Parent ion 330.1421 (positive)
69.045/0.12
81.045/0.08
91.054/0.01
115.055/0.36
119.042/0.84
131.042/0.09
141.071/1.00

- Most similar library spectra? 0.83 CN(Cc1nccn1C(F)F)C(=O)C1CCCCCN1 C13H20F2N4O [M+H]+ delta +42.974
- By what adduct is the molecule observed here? [M+H]+
- Top-ranked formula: C18H17F2N3O
- What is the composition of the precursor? C18H18F2N3O+
- Annotate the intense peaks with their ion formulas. 131.042 C5H5F2N2+, 119.042 C4H5F2N2+, 81.045 C4H5N2+, 69.045 C3H5N2+
- Enter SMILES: CN(Cc1nccn1C(F)F)C(=O)Cc1ccc2ccccc2c1
- Which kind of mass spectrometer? Bruker timsTOF Pro 2
- Energy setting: 60 eV
- Collision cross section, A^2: 174.2
